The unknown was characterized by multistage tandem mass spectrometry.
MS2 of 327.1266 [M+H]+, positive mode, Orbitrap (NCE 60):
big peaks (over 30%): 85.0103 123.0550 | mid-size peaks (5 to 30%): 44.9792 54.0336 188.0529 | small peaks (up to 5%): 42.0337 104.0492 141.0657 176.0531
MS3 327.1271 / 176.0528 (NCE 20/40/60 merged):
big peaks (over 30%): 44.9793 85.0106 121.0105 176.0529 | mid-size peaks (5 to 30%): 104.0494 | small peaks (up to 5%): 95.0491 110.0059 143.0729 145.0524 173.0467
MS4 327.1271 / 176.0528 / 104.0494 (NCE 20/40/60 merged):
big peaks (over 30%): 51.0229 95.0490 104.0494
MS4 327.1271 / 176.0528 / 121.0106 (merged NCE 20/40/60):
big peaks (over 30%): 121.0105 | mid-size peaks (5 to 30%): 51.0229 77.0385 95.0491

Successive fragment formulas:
C17H19N4OS+, minus C7H9N3O gives C10H10NS+, minus C3H5N gives C7H5S+
formula: C17H18N4OS
smiles: Cc1cc(C(=O)NCCc2csc(-c3ccccc3)n2)n(C)n1
